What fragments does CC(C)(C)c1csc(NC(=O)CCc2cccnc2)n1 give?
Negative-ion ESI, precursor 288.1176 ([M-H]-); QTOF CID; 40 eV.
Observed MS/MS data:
174.0671 (999); 97.9950 (575) [C3H2N2S-]; 155.0644 (261) [C7H11N2S-]; 154.0567 (142) [C7H10N2S-]; 288.1179 (54) [C15H18N3OS-]
Ion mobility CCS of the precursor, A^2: 176.1
